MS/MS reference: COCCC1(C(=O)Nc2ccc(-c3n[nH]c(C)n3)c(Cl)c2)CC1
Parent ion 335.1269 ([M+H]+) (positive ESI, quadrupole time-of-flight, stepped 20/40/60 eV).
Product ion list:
67.0544 / 6, 85.0648 / 10, 95.0492 / 4, 127.0757 / 3, 141.0221 / 2, 174.0906 / 4, 181.0409 / 3, 207.0460 / 3, 208.0514 / 4, 209.0582 / 14, 210.0459 / 11, 235.0390 / 10, 247.0750 / 3, 275.1048 / 2, 303.0998 / 6, 307.1322 / 3, 335.1275 / 100
